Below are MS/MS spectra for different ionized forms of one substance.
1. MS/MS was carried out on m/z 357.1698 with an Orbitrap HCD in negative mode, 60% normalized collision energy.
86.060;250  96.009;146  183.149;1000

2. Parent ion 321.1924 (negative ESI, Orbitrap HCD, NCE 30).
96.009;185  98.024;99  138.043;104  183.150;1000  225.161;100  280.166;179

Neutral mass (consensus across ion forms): 322.2004 from 357.1698 as [M+Cl]-, 322.1997 from 321.1924 as [M-H]-
{"formula": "C16H26N4O3", "fragments": "from the [M+Cl]- precursor, 183.149 C10H19N2O-, 86.060 C4H8NO-", "smiles": "Cc1noc(C)c1NC(=O)N1CCCC(CNC(=O)C(C)C)C1"}
